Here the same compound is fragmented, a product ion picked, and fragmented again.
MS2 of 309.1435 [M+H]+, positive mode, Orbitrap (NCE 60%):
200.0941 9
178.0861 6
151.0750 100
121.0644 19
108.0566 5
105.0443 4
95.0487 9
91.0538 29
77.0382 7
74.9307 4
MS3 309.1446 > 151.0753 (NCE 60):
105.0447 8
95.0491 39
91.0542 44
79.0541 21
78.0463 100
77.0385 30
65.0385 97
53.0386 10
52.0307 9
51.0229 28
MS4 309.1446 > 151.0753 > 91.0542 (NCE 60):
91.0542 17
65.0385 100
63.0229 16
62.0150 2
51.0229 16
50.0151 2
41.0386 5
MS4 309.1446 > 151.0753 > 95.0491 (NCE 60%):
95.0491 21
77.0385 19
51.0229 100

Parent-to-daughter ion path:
C15H21N2O5+ -(C6H10N2O3)-> C9H11O2+ -(C2H4O2)-> C7H7+
C15H21N2O5+ -(C6H10N2O3)-> C9H11O2+ -(C3H4O)-> C6H7O+
Question: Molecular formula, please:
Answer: C15H20N2O5
Question: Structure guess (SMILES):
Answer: N1(Cc2cc(OC)cc(OC)c2)CCNC(=O)C1CC(=O)O
